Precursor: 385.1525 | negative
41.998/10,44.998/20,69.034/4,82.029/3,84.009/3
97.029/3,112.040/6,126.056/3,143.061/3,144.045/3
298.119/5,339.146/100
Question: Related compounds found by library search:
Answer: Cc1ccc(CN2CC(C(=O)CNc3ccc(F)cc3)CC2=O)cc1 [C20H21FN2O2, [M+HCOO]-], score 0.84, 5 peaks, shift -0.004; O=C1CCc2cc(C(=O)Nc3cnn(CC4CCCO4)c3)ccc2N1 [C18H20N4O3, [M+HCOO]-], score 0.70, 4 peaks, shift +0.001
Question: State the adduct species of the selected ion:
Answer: [M+HCOO]-
Question: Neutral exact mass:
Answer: 340.1535
Question: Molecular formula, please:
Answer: C18H20N4O3
Question: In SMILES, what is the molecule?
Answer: Cc1noc(C)c1CC(=O)NCC(O)c1ccc(-n2cccn2)cc1
Question: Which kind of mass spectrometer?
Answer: Orbitrap ID-X, MSn scans merged into one pseudo-MS2
Question: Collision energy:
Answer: stepped or merged NCE 15/20/40/60
